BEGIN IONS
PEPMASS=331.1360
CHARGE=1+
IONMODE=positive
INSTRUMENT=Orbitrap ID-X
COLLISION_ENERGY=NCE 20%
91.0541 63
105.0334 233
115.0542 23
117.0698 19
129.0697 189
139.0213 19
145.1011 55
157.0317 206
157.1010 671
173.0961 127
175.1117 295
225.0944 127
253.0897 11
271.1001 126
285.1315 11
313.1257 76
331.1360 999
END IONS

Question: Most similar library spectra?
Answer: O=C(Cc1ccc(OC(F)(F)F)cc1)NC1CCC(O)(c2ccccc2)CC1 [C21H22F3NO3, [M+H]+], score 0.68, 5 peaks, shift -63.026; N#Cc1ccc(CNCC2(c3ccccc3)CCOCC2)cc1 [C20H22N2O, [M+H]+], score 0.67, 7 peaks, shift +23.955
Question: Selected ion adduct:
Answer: [M+H]+
Question: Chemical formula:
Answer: C19H22O3S
Question: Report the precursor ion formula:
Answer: C19H23O3S+
Question: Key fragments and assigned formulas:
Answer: 313.1257 C19H21O2S+, 225.0944 C12H17O2S+, 175.1117 C12H15O+, 173.0961 C12H13O+, 157.1010 C12H13+, 157.0317 C7H9O2S+, 129.0697 C10H9+, 105.0334 C7H5O+
Question: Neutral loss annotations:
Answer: H2O (water) to 313.1257
Question: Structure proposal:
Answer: Cc1ccc(S(=O)(=O)CCCCCC(=O)c2ccccc2)cc1
